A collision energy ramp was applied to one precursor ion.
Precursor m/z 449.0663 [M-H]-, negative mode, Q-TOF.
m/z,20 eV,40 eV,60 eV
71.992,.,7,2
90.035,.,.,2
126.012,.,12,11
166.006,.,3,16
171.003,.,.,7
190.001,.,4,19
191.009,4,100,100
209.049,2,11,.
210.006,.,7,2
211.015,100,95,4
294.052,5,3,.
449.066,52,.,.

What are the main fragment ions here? 211.015 C9H5F2N2S-; 209.049 C10H10ClN2O-; 166.006 C8H5ClNO-. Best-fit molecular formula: C20H17ClF2N4O2S. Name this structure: 2-({[(2-chlorophenyl)carbamoyl]methyl}(methyl)amino)-N-[4-(2,5-difluorophenyl)-1,3-thiazol-2-yl]acetamide. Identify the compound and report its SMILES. c1(F)ccc(F)cc1-c1csc(NC(=O)CN(C)CC(=O)Nc2ccccc2Cl)n1.
